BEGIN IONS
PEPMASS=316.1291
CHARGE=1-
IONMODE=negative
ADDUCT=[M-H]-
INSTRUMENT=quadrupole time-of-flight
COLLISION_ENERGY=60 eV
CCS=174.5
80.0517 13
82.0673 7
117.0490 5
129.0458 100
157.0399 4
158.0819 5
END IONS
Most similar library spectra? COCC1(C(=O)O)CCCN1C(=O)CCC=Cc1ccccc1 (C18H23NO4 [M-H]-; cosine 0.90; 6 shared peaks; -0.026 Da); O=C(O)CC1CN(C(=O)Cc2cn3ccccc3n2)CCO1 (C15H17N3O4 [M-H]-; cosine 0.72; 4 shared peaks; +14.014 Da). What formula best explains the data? C16H19N3O4. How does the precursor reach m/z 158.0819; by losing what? C9H6N2O. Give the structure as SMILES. COCC1(C(=O)O)CCCN1C(=O)Cc1c[nH]c2ncccc12.
